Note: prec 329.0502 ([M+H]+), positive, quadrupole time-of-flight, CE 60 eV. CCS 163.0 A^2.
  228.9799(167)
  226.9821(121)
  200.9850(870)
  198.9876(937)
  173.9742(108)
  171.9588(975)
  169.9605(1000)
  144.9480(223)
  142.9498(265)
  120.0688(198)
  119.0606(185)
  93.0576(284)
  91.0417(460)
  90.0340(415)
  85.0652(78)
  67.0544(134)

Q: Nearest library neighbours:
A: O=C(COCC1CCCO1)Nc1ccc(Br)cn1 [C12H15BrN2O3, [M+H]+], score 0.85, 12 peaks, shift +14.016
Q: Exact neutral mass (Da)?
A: 328.0423
Q: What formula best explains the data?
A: C13H17BrN2O3
Q: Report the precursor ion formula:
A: C13H18BrN2O3+
Q: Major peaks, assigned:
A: 198.9876 C7H8BrN2+, 169.9605 C6H5BrN+, 120.0688 C7H8N2+, 119.0606 C7H7N2+, 93.0576 C6H7N+, 91.0417 C6H5N+, 90.0340 C6H4N+, 67.0544 C5H7+
Q: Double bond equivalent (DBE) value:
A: 6
Q: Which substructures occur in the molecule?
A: amide, pyridine, aryl bromide
Q: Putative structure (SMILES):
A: Cc1cc(NC(=O)COCC2CCCO2)ncc1Br
